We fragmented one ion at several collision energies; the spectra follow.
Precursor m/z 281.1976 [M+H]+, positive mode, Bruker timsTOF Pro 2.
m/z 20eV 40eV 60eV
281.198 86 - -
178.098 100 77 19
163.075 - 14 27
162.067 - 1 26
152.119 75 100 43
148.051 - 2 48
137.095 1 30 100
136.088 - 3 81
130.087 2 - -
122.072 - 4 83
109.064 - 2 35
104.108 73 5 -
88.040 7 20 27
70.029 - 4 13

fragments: 178.098 C9H12N3O+, 162.067 C8H8N3O+, 152.119 C8H14N3+, 136.088 C7H10N3+, 104.108 C5H14NO+, 88.040 C3H6NO2+, 70.029 C3H4NO+
formula: C14H24N4O2
smiles: O=C(Nc1ccc(C(C)(C)C)nn1)N(CCO)C(C)C
